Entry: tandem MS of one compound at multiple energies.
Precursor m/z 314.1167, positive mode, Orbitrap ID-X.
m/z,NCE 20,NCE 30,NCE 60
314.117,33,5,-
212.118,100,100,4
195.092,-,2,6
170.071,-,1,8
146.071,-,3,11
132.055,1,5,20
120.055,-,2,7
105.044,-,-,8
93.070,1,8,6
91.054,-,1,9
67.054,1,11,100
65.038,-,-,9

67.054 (C5H7+) becomes the base peak at high energy, while 212.118 (C13H14N3+) holds that role at low energy.
Q: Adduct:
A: [M+H]+
Q: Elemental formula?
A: C16H16ClN5
Q: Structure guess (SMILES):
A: N#Cc1ncccc1N1C2CCC1CC(n1cc(Cl)cn1)C2
